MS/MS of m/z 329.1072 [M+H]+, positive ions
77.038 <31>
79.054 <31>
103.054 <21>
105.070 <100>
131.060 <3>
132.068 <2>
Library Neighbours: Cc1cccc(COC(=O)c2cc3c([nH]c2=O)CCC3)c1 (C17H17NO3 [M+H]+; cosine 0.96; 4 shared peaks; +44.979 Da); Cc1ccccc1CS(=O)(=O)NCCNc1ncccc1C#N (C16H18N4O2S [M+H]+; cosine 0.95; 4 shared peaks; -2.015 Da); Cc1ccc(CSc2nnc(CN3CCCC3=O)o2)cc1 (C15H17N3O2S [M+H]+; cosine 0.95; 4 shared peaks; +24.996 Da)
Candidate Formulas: C17H22Cl2O2 (+0.7 ppm), C16H16N4O2S (+1.6 ppm), C11H20O11 (-1.9 ppm), C18H14F2N2O2 (-7.3 ppm), C12H19ClF6O (-9.0 ppm); 72 CHNOPSFCl formulas within 10 ppm
Formula: C16H16N4O2S
Smiles: c1cc(C)ccc1CS(=O)(=O)Cc1nnnn1-c1ccccc1
Instrument: Bruker timsTOF Pro 2
Collision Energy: 60 eV
Ccs: 168.3
